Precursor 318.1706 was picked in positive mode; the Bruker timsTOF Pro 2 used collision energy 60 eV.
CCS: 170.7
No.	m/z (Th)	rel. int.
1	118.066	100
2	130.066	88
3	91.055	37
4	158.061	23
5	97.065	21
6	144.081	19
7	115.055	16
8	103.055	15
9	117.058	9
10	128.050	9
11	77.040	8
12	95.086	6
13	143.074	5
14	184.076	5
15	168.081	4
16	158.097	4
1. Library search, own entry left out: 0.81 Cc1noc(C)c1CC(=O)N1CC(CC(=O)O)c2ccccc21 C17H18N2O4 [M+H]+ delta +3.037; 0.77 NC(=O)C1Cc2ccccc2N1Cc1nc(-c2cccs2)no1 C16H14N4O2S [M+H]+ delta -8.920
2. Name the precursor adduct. [M+H]+
3. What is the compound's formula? C18H23NO4
4. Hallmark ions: 91.055 = benzyl/tropylium, 77.040 = phenyl
5. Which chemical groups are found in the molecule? carboxylic acid; amide; benzene ring
6. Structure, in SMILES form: CC1OC(C)C(C(=O)N2CC(CC(=O)O)c3ccccc32)C1C
